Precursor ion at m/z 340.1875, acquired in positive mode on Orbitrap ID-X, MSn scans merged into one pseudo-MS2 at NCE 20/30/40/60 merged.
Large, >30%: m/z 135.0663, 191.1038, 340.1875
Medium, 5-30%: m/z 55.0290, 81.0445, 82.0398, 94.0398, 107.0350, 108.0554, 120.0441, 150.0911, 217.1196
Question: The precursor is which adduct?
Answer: [M+H]+
Question: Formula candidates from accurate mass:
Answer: C16H31ClFNOS (+1.0 ppm), C17H21N7O (-1.6 ppm), C14H27F2N3O2S (+3.0 ppm), C14H30FN3OS2 (-3.6 ppm), C14H22FN7O2 (-4.9 ppm); 17 CHNOPSFCl formulas within 5 ppm
Question: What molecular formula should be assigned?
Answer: C17H21N7O
Question: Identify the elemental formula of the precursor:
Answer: C17H22N7O+
Question: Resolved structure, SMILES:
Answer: c1nc(N2CCN(c3ccccc3OC)CC2)c2nnn(CC)c2n1
